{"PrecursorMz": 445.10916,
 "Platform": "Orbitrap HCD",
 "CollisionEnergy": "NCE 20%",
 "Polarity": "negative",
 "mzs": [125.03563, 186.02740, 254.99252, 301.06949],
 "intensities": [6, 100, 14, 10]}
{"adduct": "[M-H]-", "formula": "C22H15F5N4O", "fragments": "301.06949 C15H8F3N4-", "groups": "amide; benzene ring; pyridine; imidazole; trifluoromethyl; aryl fluoride", "smiles": "O=C(NCc1ccc(F)cc1F)c1ccc(Cn2c(C(F)(F)F)nc3cccnc32)cc1", "name": "N-[(2,4-DIFLUOROPHENYL)METHYL]-4-{[2-(TRIFLUOROMETHYL)-3H-IMIDAZO[4,5-B]PYRIDIN-3-YL]METHYL}BENZAMIDE"}
